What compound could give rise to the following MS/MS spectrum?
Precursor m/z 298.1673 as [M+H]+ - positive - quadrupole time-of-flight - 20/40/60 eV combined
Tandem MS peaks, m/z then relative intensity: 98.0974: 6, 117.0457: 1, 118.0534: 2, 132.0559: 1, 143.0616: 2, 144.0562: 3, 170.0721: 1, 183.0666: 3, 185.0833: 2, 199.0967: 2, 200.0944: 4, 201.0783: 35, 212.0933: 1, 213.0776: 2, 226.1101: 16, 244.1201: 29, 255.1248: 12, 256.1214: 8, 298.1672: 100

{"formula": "C16H19N5O", "smiles": "c1(N(CCO)CC2CC2)nc2ccccc2c2nc(C)nn12"}
